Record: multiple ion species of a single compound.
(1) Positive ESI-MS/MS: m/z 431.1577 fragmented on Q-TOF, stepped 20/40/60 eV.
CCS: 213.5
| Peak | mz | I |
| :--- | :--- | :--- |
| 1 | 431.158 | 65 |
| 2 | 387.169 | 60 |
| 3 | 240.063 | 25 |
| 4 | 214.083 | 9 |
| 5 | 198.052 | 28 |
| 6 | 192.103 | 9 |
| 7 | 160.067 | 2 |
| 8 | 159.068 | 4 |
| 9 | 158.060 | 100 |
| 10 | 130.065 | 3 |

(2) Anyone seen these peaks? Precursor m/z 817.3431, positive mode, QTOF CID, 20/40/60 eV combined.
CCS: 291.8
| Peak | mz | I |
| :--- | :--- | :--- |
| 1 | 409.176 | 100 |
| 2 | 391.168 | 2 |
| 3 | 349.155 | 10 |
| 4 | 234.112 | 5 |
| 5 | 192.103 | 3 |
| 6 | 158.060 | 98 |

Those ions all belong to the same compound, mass 408.1685 from 431.1577 as [M+Na]+; 408.1679 from 817.3431 as [2M+H]+.
{"formula": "C23H24N2O5", "fragments": "from the [2M+H]+ precursor, 409.176 C23H25N2O5+; 349.155 C21H21N2O3+; 234.112 C13H16NO3+; 158.060 C10H8NO+", "smiles": "COc1cc2c(cc1OC)C(CC(=O)O)N(C(=O)c1cn(C)c3ccccc13)CC2"}
